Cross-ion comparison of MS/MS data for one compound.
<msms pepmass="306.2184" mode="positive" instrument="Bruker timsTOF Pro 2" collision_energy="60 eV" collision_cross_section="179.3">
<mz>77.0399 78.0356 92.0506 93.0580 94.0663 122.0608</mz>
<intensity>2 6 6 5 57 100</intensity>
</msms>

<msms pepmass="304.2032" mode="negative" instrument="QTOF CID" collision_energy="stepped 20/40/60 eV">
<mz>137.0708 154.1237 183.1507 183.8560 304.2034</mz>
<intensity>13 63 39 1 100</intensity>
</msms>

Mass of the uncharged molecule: 305.2111 from 306.2184 as [M+H]+; 305.2105 from 304.2032 as [M-H]-.
Q: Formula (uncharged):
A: C17H27N3O2
Q: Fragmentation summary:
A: from the [M-H]- precursor, 183.1507 C10H19N2O-; 154.1237 C9H16NO-; 137.0708 C7H9N2O-
Q: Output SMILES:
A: Cc1c[nH]c(=O)c(CNC(=O)C(CN)C2CCCCCC2)c1
